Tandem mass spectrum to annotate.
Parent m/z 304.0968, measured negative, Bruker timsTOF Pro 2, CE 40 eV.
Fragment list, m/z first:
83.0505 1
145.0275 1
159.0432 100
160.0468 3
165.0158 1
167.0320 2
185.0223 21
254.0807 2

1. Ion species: [M-H]-
2. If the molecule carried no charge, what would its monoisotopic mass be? 305.1039
3. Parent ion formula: C14H14F4NO2-
4. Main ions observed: 185.0223 C9H4F3O-, 159.0432 C8H6F3-
5. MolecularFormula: C14H15F4NO2
6. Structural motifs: amide; alcohol; benzene ring; pyrrolidine; trifluoromethyl
7. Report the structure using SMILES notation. O=C(Cc1cccc(C(F)(F)F)c1)N1CC(F)CC1CO
8. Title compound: 1-[(2S,4S)-4-fluoro-2-(hydroxymethyl)pyrrolidin-1-yl]-2-[3-(trifluoromethyl)phenyl]ethan-1-one
